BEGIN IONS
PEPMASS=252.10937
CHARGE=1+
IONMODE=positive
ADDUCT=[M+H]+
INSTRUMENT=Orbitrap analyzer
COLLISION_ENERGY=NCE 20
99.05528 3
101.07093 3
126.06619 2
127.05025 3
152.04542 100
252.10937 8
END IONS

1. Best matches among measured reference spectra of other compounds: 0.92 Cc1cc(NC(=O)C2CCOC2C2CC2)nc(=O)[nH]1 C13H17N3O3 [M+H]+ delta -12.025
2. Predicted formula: C10H13N5O3
3. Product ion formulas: 152.04542 C6H6N3O2+; 101.07093 C4H9N2O+
4. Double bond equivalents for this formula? 7
5. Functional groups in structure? lactam; methoxy; urea; piperazine; pyrimidine
6. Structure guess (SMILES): COc1nccc(NC(=O)N2CCNC(=O)C2)n1
